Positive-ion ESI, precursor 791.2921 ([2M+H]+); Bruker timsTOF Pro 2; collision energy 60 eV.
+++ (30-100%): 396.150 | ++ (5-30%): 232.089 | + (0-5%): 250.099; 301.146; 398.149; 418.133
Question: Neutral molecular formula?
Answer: C17H22FN5O3S
Question: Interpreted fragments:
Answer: 396.150 C17H23FN5O3S+
